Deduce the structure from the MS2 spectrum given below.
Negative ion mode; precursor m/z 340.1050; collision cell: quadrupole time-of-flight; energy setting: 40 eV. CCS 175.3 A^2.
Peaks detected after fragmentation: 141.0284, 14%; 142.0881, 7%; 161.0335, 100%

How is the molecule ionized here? [M+Cl]-. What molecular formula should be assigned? C13H18F3N3O2. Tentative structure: CC(C)(C)C(CO)NC(=O)Nc1ccc(C(F)(F)F)nc1.
